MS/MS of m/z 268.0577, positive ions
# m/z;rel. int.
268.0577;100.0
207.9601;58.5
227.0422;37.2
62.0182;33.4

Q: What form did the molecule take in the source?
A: [M+Na]+
Q: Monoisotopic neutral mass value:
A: 245.0688
Q: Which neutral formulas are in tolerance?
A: C11H13F2NOS (-0.5 ppm), C13H11NO4 (-1.3 ppm), C8H12ClN5O2 (+2.2 ppm), C14H12FNS (+4.2 ppm); 8 CHNOPSFCl formulas within 5 ppm
Q: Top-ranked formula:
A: C13H11NO4
Q: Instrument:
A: Orbitrap ID-X
Q: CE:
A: NCE 20
